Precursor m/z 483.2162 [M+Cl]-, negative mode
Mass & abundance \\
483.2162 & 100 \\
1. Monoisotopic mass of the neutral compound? 448.2474
2. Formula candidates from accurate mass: C20H39F3O5S (-0.5 ppm), C26H32N4O3 (-1.4 ppm), C16H33ClF4N8 (+3.4 ppm), C21H41ClF3O2P (-3.7 ppm), C19H37N4O6P (+3.9 ppm); 57 CHNOPSFCl formulas within 5 ppm
3. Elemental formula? C26H32N4O3
4. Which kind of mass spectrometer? Orbitrap ID-X
5. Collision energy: merged NCE 15/20/60
